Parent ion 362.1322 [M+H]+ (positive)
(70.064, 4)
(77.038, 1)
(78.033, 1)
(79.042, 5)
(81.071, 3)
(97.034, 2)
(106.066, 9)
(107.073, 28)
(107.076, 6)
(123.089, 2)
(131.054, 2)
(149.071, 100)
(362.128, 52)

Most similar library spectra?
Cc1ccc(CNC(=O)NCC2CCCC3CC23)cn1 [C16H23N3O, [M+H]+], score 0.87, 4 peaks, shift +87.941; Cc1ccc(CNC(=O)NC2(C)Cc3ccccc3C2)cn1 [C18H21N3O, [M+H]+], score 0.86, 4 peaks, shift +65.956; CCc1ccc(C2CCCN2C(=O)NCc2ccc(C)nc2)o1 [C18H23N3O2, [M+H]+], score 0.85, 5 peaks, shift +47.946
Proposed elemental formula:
C18H17F2N3O3
Precursor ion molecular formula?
C18H18F2N3O3+
Formula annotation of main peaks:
149.071 C8H9N2O+, 107.073 C7H9N+, 79.042 C5H5N+
Which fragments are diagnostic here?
70.064 = pyrrolinium (proline/pyrrolidine immonium)
Molecular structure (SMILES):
Cc1cnccc1CNC(=O)N1CC2Oc3c(F)ccc(F)c3OC2C1
Instrument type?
Bruker timsTOF Pro 2
Collision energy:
stepped 20/40/60 eV
CCS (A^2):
174.2
